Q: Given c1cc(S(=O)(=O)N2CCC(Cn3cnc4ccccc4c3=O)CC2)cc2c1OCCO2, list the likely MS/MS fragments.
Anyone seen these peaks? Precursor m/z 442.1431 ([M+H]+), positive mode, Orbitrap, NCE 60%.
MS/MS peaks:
BIG PEAKS (>30%): 163.050; 199.006 [C8H7O4S+]; 153.055
MID-SIZE PEAKS (5-30%): 151.039; 107.013 [C6H3O2+]; 296.096 [C14H18NO4S+]
SMALL PEAKS (<5%): 147.055 [C8H7N2O+]
